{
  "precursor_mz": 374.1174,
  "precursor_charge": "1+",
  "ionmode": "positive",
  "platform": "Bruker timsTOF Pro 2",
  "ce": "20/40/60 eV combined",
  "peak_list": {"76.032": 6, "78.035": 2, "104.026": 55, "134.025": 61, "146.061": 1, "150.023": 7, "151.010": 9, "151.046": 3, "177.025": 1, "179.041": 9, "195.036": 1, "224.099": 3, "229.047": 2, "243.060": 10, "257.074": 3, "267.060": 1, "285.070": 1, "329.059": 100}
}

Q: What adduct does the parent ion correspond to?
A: [M+H]+
Q: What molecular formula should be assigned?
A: C18H19N3O4S
Q: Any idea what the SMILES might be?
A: s1c2c(c(C(=O)NCC)c1NC(=O)c1ccccc1[N+](=O)[O-])CCCC2
